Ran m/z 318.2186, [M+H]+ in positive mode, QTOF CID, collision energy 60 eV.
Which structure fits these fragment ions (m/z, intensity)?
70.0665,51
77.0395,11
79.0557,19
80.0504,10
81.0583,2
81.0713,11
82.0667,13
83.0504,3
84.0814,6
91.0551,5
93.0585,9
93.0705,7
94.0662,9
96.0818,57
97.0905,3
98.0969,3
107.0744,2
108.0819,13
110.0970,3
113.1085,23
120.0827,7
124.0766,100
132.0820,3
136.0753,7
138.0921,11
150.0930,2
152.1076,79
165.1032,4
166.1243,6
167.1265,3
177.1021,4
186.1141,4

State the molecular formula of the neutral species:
C18H27N3O2
Putative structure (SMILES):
O=C(NC1CCN(Cc2noc3c2CCCC3)CC1)C1CCC1
